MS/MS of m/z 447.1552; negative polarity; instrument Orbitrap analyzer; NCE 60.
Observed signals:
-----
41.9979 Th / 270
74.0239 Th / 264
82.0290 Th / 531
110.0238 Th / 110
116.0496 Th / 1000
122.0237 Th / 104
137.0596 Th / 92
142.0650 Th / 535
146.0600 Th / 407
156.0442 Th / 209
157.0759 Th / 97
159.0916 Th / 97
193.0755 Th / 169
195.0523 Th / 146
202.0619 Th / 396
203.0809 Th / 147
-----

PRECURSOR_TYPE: [M-H]-. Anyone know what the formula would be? C25H24N2O6. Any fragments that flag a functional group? 74.0239 = glycinate, 41.9979 = cyanate. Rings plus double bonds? 15. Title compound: EiM07-29535. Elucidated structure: COc1cc(C)cc2oc(=O)c(CC(=O)NC(Cc3c[nH]c4ccccc34)C(=O)O)c(C)c12.
